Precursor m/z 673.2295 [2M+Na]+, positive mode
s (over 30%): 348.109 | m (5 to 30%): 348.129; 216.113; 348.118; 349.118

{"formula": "C13H19N5O3S", "name": "rac-N-[(2R,3S)-2-(1-ethyl-1H-pyrazol-4-yl)oxan-3-yl]-1H-imidazole-2-sulfonamide", "smiles": "CCn1cc(C2OCCCC2NS(=O)(=O)c2ncc[nH]2)cn1", "instrument": "Bruker timsTOF Pro 2", "collision_energy": "40 eV", "ccs": "241.5"}
